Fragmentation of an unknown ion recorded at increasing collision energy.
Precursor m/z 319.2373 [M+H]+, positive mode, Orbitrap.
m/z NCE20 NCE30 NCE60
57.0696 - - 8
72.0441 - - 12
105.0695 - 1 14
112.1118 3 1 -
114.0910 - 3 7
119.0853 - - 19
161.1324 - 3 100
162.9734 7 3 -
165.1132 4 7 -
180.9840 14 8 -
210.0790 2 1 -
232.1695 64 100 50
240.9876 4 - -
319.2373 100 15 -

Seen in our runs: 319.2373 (C19H31N2O2+) tops the low-energy scan, 161.1324 (C12H17+) tops the high-energy scan.
Fragments: 232.1695 C15H22NO+, 161.1324 C12H17+, 119.0853 C9H11+, 105.0695 C8H9+, 72.0441 C3H6NO+
Formula: C19H30N2O2
Smiles: CC(C)Cc1ccc(C(C)C(=O)NCCN2CCOCC2)cc1
